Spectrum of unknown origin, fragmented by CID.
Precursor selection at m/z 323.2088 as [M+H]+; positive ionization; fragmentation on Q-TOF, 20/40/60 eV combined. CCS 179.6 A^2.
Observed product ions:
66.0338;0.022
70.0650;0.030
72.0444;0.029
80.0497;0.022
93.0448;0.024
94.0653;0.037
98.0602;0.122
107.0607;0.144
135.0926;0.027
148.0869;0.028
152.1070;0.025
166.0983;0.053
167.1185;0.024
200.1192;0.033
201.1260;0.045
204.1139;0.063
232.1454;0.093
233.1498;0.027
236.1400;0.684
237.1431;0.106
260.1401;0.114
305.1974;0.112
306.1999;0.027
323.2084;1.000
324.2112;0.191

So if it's [M+H]+, the molecule itself is 323.2088 - 1.0073 = 322.2015 Da.
Note: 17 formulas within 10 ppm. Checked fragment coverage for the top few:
C9H26N10OS +1.1 ppm, 67%
C14H31N2O4P -1.9 ppm, 67%
C16H26N4O3 +3.2 ppm, 76%
C10H27N8O2P +6.4 ppm, 71%
C9H23FN10O2 +8.0 ppm, 66%
Looks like C16H26N4O3 is the answer: fragments fit, +3.2 ppm, RDBE 6.
Interpretation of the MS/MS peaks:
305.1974 C16H25N4O2+, loss of water (H2O)
260.1401 C14H18N3O2+, loss of C2H9NO
236.1400 C12H18N3O2+, loss of C4H9NO
232.1454 C13H18N3O+, loss of C3H9NO2
204.1139 C11H14N3O+, loss of C5H13NO2
107.0607 C6H7N2+, loss of C10H20N2O3
98.0602 C5H8NO+, loss of C11H19N3O2
Cleaved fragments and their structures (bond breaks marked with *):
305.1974 *C1(CC(=O)N(C)C)CCCN(c2cc(C)nc(COC)n2)C1
260.1401 *C(=O)CC1(*)CCCN(c2cc(C)nc(COC)n2)C1
236.1400 *C1(O)CCCN(c2cc(C)nc(COC)n2)C1
232.1454 *CC1(*)CCCN(c2cc(C)nc(COC)n2)C1
The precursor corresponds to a C16H26N4O3 species with structure C1N(c2cc(C)nc(COC)n2)CCCC1(O)CC(=O)N(C)C.
